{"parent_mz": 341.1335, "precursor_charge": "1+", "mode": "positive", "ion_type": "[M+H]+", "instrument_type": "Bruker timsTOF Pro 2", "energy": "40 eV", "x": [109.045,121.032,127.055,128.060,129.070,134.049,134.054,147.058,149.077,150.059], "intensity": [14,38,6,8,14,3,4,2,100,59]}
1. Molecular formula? C16H21FN2O3S
2. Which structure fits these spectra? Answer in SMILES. O=C(NCc1ccc(C2CC2)cc1F)N1CCCS(=O)(=O)CC1
